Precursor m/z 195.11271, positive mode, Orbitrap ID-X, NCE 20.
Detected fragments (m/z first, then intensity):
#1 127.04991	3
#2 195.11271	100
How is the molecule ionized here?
[M+H]+
Anyone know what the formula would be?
C10H14N2O2
Which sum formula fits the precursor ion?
C10H15N2O2+
Structure, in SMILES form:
c1c(C)nc2n1CC(C(=O)O)CC2C
